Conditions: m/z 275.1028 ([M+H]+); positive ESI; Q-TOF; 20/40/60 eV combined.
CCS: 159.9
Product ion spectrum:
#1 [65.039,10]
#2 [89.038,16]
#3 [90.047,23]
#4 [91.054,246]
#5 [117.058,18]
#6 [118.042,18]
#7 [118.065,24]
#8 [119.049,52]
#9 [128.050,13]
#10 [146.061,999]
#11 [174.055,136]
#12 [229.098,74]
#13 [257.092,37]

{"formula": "C14H14N2O4", "smiles": "O=C(CN1Cc2ccccc2C1=O)NC1(C(=O)O)CC1"}
